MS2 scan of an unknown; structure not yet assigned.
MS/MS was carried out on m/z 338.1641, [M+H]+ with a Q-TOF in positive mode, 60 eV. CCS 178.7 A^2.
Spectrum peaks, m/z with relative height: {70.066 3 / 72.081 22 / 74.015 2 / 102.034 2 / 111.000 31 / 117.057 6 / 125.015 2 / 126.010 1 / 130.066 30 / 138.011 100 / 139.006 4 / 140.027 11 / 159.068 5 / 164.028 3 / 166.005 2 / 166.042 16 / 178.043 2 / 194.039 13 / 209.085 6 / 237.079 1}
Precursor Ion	C17H25ClN3O2+
Diagnostic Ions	125.015 = chlorobenzyl, 70.066 = pyrrolinium (proline/pyrrolidine immonium)
Formula	C17H24ClN3O2
Groups	amide, lactam, tertiary amine, benzene ring, aryl chloride
Smiles	CCN(CC)C(=O)CN(C)C1CCN(c2ccccc2Cl)C1=O
